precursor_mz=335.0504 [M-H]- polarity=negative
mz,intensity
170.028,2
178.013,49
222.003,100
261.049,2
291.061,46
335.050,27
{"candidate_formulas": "C15H13FN2O4S (-1.0 ppm), C13H13ClN6OS (+5.0 ppm), C17H11F3O4 (-9.7 ppm); 117 CHNOPSFCl formulas within 10 ppm", "formula": "C15H13FN2O4S", "fragments": "291.061 C14H12FN2O2S-; 178.013 C9H5FNS-", "smiles": "O=C(O)C1COCCN1C(=O)c1csc(-c2ccc(F)cc2)n1", "instrument": "Bruker timsTOF Pro 2", "collision_energy": "20 eV", "ccs": "180.8"}
